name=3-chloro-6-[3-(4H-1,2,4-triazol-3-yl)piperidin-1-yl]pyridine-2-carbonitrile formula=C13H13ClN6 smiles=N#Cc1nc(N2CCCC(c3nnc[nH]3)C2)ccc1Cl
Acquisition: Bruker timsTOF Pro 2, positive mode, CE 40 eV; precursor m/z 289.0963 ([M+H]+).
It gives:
220.064(17) (C11H11ClN3+)
206.049(24) (C10H9ClN3+)
192.033(10) (C9H7ClN3+)
180.033(26) (C8H7ClN3+)
166.017(74) (C7H5ClN3+)
136.991(10) (C6H2ClN2+)
136.087(100) (C7H10N3+)
134.072(11) (C7H8N3+)
124.087(16) (C6H10N3+)
122.071(14) (C6H8N3+)
121.064(22) (C6H7N3+)
120.056(11) (C6H6N3+)
109.077(14) (C6H9N2+)
108.057(23)
96.057(18) (C4H6N3+)
92.050(18)
Ion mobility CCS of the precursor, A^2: 163.1
